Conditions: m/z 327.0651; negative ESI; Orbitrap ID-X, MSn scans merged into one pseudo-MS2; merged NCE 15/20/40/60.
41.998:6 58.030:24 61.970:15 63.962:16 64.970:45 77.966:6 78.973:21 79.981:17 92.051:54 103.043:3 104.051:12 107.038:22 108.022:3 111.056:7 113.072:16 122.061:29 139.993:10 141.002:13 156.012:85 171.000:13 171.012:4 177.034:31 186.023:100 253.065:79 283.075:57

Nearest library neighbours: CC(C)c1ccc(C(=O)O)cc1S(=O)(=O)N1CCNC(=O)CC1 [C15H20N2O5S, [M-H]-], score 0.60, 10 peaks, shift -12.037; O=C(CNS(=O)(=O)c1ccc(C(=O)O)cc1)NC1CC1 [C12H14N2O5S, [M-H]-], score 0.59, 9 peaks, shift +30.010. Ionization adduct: [M-H]-. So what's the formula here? C13H16N2O6S. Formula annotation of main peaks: 283.075 C12H15N2O4S-, 253.065 C11H13N2O3S-, 186.023 C7H8NO3S-, 177.034 C5H9N2O3S-, 156.012 C6H6NO2S-, 78.973 HNO2S-, 64.970 HO2S-, 58.030 C2H4NO-. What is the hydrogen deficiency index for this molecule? 7. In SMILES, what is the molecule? C1C(NS(=O)(=O)c2ccc(OC)c(C(=O)O)c2)CC(=O)N1C.
